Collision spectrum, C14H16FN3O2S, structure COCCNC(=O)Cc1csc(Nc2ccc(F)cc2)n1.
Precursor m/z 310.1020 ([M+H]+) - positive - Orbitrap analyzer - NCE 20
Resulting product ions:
310.1019[100] C14H17FN3O2S+,
292.0915[16] C14H15FN3OS+,
278.0757[24] C13H13FN3OS+,
235.0335[22] C11H8FN2OS+,
209.0542[9] C10H10FN2S+,
207.0387[23] C10H8FN2S+,
76.0755[9] C3H10NO+,
59.0490[12] C3H7O+
